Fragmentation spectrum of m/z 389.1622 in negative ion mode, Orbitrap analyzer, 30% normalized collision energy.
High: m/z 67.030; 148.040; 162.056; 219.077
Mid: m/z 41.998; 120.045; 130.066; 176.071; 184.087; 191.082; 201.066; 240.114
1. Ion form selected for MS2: [M-H]-
2. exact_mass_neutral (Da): 390.1692
3. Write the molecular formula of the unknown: C22H22N4O3
4. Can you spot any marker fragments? 41.998 = cyanate
5. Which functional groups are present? amide, lactam, benzene ring, imidazole
6. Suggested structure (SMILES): CC1Oc2ccccc2N(CC(=O)NCc2ccccc2Cn2ccnc2)C1=O
